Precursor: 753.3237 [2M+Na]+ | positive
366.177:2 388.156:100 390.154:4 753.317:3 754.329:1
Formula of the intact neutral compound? C19H27NO4S. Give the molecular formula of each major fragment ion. 388.156 C19H27NNaO4S+. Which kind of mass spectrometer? Bruker timsTOF Pro 2. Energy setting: 20 eV. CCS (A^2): 251.7.
